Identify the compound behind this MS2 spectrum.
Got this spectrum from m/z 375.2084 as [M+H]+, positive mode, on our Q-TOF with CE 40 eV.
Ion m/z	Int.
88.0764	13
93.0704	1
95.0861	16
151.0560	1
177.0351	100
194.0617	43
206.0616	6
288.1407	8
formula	C21H27FN2O3
smiles	Cc1c(C(=O)NCC2(N3CCOCC3)CCCCC2)oc2c(F)cccc12
